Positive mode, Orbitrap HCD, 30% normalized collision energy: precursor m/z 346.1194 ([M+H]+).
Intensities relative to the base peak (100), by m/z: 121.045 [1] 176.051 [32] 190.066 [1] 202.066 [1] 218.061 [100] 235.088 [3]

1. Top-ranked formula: C17H16FN3O4
2. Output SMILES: O=C1CCC(NC(=O)CCc2ncc(-c3ccc(F)cc3)o2)C(=O)N1
